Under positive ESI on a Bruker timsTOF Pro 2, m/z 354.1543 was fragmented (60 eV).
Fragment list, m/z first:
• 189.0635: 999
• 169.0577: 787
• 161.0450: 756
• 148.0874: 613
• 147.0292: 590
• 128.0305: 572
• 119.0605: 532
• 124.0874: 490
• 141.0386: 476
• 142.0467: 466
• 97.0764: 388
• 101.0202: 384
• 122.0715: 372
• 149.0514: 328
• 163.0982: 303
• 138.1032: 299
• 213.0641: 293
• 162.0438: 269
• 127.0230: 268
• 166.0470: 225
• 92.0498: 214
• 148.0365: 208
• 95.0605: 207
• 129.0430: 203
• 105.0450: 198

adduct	[M+H]+
formula	C16H18F3N5O
smiles	CN(C)c1nccc(C2CN(c3ccnc(C(F)(F)F)c3)CCO2)n1
